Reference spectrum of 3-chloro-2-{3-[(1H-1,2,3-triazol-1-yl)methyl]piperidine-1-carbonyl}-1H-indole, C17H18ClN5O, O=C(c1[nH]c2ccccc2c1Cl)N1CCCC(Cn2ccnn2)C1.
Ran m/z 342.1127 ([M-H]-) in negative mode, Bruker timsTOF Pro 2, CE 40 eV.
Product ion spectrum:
peak_mz|RA|label
68.026|6|C2H2N3-
149.004|71|C8H4ClN-
150.011|86|C8H5ClN-
163.019|87|
169.040|10|C10H5N2O-
176.027|14|
183.056|6|C11H7N2O-
184.064|9|
205.017|7|C10H6ClN2O-
237.103|9|C15H13N2O-
273.081|100|C15H14ClN2O-
342.113|7|C17H17ClN5O-
Collision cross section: 177.3
